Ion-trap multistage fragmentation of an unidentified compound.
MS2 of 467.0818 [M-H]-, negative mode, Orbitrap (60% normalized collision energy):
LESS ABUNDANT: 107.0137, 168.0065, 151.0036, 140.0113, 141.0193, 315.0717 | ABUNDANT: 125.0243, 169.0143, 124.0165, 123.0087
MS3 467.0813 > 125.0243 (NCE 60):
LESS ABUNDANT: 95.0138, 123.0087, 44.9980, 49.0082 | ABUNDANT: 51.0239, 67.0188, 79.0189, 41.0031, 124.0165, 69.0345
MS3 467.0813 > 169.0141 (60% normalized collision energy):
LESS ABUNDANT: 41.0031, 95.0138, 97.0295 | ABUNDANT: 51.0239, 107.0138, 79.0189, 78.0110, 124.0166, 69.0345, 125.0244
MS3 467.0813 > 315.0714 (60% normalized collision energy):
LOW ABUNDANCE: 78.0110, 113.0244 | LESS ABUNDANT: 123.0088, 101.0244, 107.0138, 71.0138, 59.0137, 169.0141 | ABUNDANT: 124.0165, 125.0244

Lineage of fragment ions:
C20H19O13- -(C14H14O10)-> C6H5O3-
C20H19O13- -(C13H14O8)-> C7H5O5-
C20H19O13- -(C7H4O4)-> C13H15O9-
{"formula": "C20H20O13", "name": "Ginnalin a", "smiles": "O=C(OCC1OCC(OC(=O)c2cc(O)c(O)c(O)c2)C(O)C1O)c1cc(O)c(O)c(O)c1"}
